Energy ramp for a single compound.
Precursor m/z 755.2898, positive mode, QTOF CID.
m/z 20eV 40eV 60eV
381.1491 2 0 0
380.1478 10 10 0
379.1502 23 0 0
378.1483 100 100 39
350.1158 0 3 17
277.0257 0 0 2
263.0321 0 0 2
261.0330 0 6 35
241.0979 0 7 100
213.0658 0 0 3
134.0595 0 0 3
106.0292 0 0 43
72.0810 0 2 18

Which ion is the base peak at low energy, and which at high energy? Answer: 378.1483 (C18H24N3O4S+) and 241.0979 (C14H13N2O2+), respectively.
ADDUCT	[2M+H]+
FORMULA	C18H23N3O4S
SMILES	C(C)N(CC)S(=O)(=O)c1cc(NC(=O)c2cccnc2)ccc1OCC
